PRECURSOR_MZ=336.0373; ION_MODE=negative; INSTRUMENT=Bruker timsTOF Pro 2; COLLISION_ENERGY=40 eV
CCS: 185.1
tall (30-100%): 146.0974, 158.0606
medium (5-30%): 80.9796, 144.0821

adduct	[M-H]-
formula	C15H15NO4S2
smiles	Cc1ccc2c(c1)CCCN2S(=O)(=O)c1cc(C(=O)O)cs1
